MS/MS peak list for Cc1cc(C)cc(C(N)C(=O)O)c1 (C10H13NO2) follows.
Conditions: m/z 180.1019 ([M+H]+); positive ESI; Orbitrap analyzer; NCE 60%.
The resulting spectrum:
MZ	I	annotation
117.070	5	C9H9+
115.054	10	C9H7+
109.064	15
107.085	23	C8H11+
105.070	24	C8H9+
95.049	6
92.062	3	C7H8+
91.054	100	C7H7+
79.054	16
67.054	4
65.038	14
